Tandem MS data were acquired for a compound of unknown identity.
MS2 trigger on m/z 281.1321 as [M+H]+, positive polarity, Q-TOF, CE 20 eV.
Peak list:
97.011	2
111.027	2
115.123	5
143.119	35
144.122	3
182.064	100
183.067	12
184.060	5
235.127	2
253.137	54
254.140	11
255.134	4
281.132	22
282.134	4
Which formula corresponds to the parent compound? C14H20N2O2S
Can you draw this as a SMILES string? CC(C)C1C(=O)NCCN1C(=O)CCc1ccsc1
Identified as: 3-(propan-2-yl)-4-[3-(thiophen-3-yl)propanoyl]piperazin-2-one
